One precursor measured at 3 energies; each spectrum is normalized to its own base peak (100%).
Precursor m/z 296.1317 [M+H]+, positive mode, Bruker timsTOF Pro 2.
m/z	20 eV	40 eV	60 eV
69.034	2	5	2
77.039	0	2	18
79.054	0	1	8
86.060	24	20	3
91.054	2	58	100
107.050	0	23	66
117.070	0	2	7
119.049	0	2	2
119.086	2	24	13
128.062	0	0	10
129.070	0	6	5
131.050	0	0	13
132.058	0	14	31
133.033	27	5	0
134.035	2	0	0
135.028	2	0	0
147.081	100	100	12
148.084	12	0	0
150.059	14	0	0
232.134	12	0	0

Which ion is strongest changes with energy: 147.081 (C10H11O+) at the low end, 91.054 (C7H7+) at the high end.
1. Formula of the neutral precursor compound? C15H21NO3S
2. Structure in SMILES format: CC(CS(C)=O)C(=O)NC1CCCOc2ccccc21
